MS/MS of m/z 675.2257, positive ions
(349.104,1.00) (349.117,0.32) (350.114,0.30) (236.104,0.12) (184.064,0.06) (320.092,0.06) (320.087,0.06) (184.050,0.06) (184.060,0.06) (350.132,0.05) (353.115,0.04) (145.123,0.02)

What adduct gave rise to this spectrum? [2M+Na]+. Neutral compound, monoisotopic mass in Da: 326.1179. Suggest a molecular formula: C17H15FN4O2. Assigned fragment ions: 184.050 C10H6N3O+. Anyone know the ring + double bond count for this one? 12. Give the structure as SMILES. COc1ccc(-n2cc(C(=O)NCc3ccccc3F)nn2)cc1. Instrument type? Bruker timsTOF Pro 2. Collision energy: 60 eV. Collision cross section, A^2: 277.9.
